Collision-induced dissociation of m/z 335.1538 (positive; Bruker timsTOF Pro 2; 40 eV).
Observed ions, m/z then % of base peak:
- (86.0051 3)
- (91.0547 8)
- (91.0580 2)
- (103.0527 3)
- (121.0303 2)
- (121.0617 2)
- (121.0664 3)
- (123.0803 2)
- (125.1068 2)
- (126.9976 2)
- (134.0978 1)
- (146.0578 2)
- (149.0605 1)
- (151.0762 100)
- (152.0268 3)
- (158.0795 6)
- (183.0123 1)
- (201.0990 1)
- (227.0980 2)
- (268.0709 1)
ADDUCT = [M+H]+
FORMULA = C16H22N4O2S
SMILES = COc1cc(CN2CCN(c3nc(C)ns3)CC2)cc(OC)c1
